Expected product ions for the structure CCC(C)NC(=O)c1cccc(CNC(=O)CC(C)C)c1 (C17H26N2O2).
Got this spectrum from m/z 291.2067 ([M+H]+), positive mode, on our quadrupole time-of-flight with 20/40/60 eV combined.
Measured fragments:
{291.2072, 14} C17H27N2O2+
{218.1183, 100} C13H16NO2+
{134.0606, 28} C8H8NO+
{119.0495, 28} C8H7O+
{106.0656, 13} C7H8N+
{91.0543, 26} C7H7+
{79.0544, 5} C6H7+
{77.0386, 6} C6H5+
Collision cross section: 174.1
